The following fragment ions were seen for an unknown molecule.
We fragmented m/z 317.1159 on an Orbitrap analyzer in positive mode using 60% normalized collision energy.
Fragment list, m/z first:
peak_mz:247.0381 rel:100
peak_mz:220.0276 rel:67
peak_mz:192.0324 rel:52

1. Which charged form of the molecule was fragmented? [M+H]+
2. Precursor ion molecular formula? C16H18ClN4O+
3. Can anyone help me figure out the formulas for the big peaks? 247.0381 C11H8ClN4O+
4. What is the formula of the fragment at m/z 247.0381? C11H8ClN4O+
5. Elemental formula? C16H17ClN4O
6. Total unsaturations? 10
7. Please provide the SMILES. CC(C)CCn1cnc2c(cnn2-c2cccc(Cl)c2)c1=O
